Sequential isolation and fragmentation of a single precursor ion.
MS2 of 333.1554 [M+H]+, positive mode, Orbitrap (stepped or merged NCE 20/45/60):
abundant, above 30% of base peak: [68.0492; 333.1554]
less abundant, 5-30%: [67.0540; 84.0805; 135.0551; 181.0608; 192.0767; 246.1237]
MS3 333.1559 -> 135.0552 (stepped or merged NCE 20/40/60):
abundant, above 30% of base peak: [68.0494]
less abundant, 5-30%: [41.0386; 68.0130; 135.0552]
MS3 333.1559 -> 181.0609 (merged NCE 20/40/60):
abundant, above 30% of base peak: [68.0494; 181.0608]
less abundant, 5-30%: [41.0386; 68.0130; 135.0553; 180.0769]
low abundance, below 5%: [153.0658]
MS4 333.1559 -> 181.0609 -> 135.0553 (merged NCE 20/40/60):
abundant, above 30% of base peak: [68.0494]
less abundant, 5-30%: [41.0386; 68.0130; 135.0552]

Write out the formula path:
C16H21N4O4+ -(C9H14N2O3)-> C7H7N2O+
C16H21N4O4+ -(C8H12N2O)-> C8H9N2O3+ -(CH2O2)-> C7H7N2O+
Formula: C16H20N4O4
Smiles: O=C(c1cc(=O)[nH]c(C2CC2)n1)N1CCC(N2CCOC2=O)CC1
